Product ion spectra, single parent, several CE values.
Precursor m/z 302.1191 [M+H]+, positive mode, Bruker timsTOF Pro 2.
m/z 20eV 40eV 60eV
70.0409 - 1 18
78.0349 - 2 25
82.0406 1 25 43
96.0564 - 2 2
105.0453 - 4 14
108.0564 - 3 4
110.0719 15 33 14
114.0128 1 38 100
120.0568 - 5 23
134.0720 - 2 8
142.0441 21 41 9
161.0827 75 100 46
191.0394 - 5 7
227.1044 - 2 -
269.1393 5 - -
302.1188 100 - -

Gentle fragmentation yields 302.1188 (C13H16N7S+) as the main ion, while stronger fragmentation makes 114.0128 (C3H4N3S+) the main ion.
Q: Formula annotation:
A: C13H15N7S
Q: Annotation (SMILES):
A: CCn1ncnc1CSc1nnc(-c2cccnc2)n1C
Q: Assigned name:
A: 3-(5-{[(1-ethyl-1H-1,2,4-triazol-5-yl)methyl]sulfanyl}-4-methyl-4H-1,2,4-triazol-3-yl)pyridine
